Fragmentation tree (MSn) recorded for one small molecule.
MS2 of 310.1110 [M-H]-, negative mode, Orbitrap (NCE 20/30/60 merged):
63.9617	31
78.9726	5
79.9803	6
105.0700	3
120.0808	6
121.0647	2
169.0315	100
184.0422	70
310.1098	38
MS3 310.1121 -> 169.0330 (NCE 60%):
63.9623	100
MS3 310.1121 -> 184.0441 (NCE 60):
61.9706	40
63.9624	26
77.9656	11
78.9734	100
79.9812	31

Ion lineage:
C15H20NO4S- -(C7H11NO2)-> C8H9O2S-
C15H20NO4S- -(C7H10O2)-> C8H10NO2S-
formula: C15H21NO4S
class: Benzenoids > Benzene and substituted derivatives > Benzenesulfonamides
smiles: Cc1ccc(C)c(S(=O)(=O)NC2(C(=O)O)CCCCC2)c1
